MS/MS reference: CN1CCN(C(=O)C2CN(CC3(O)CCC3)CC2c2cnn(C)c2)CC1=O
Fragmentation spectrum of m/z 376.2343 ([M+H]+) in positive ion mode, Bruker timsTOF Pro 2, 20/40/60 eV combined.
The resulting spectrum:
strong (>30%): 376.236 [C19H30N5O3+]
medium (5-30%): 95.061 [C5H7N2+] 113.072 [C5H9N2O+] 121.077 [C7H9N2+] 134.062 [C8H8NO+] 149.072 [C8H9N2O+] 178.098 [C9H12N3O+] 188.119 [C11H14N3+] 190.134 [C11H16N3+] 216.114 [C12H14N3O+] 244.145 [C14H18N3O+] 330.193 [C17H24N5O2+] 358.224 [C19H28N5O2+]
weak (<5%): 96.081 [C6H10N+] 133.077 [C8H9N2+] 136.088 [C7H10N3+]
Collision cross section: 193.7
